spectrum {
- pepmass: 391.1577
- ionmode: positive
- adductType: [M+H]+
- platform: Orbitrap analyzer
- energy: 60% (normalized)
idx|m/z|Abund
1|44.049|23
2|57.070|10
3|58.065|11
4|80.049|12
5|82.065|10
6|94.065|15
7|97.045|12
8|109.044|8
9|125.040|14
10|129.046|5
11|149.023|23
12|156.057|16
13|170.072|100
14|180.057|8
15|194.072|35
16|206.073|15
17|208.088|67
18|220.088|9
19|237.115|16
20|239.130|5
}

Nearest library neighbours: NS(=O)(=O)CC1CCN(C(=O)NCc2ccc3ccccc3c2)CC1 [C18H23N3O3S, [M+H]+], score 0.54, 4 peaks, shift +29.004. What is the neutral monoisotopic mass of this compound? 390.1503. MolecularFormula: C19H20F2N4O3. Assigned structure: Cc1nc(N2CC3CN(C(=O)COc4ccccc4F)CC3C2)[nH]c(=O)c1F.
